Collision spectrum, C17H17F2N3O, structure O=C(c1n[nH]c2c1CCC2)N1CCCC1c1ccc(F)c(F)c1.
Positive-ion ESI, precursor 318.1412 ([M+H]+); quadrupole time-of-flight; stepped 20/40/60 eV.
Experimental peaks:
high: m/z 135.0561 [C7H7N2O+],318.1414 [C17H18F2N3O+]
mid: m/z 77.0389 [C6H5+],127.0361 [C7H5F2+],167.0675 [C10H9F2+]
low: m/z 164.0823 [C8H10N3O+]
